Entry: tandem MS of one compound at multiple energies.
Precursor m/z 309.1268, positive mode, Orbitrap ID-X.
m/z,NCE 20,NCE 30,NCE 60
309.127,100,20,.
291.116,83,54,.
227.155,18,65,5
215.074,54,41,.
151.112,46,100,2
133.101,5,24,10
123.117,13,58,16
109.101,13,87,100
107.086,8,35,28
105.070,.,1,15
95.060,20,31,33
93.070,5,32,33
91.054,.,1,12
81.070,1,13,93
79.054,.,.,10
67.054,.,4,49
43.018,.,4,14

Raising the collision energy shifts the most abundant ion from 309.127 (C15H21N2O3S+) to 109.101 (C8H13+).
Q: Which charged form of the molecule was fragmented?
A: [M+H]+
Q: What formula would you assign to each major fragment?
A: 291.116 C15H19N2O2S+, 215.074 C10H15O3S+, 151.112 C10H15O+, 133.101 C10H13+, 123.117 C9H15+, 109.101 C8H13+, 107.086 C8H11+, 105.070 C8H9+
Q: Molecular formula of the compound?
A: C15H20N2O3S
Q: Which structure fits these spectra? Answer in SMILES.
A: O=S(=O)(CC12CCC(CC1=O)C2(C)C)Nc1ccccn1
